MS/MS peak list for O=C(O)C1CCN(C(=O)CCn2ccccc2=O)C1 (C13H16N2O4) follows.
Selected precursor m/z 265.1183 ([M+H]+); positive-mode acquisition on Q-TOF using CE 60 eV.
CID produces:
70.067[13]  78.035[47]  86.061[2]  87.045[3]  96.045[100]  98.061[84]  110.061[14]  116.071[17]
CCS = 157.6
